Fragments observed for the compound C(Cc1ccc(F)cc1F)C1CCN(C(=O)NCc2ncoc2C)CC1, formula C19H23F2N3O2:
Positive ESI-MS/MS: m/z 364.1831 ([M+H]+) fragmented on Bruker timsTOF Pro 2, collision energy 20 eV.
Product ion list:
96.0449; 25 / 127.0359; 8 / 139.0507; 35 / 226.1406; 98 / 252.1200; 67 / 269.1463; 77 / 321.1771; 8 / 364.1841; 100
